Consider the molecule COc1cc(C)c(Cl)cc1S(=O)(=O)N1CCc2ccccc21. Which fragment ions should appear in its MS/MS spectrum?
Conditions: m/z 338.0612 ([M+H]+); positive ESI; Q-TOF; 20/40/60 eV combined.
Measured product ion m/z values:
91.0544 <11> [C7H7+]
116.0496 <3> [C8H6N+]
118.0653 <80> [C8H8N+]
119.0731 <100> [C8H9N+]
134.0601 <12>
182.0272 <11> [C8H8NO2S+]
338.0618 <5> [C16H17ClNO3S+]
